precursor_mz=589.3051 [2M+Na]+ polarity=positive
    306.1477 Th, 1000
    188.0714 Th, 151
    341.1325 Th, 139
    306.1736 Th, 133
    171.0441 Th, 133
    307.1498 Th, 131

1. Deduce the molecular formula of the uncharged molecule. C18H21NO2
2. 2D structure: CC(C)(CNC(=O)c1cccc2cc(O)ccc12)C1CC1
3. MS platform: Bruker timsTOF Pro 2
4. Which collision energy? 60 eV
5. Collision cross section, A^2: 252.5
